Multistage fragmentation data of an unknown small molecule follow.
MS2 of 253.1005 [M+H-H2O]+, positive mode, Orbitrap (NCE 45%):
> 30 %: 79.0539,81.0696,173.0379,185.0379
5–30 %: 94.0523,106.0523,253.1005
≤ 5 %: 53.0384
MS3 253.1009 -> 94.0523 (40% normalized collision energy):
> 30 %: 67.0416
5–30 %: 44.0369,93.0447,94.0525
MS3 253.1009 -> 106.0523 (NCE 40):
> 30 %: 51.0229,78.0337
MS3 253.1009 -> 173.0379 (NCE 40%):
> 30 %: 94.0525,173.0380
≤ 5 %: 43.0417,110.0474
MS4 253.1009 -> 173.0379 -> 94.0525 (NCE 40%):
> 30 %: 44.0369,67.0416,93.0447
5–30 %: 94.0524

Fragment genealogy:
C12H17N2O2S+ -(C7H11O2S)-> C5H6N2+
C12H17N2O2S+ -(C6H11O2S)-> C6H6N2+
C12H17N2O2S+ -(C6H8)-> C6H9N2O2S+ -(CH3O2S)-> C5H6N2+
formula	C12H18N2O3S
smiles	CS(=O)(=O)c1ccc(NCC2(O)CCCC2)nc1
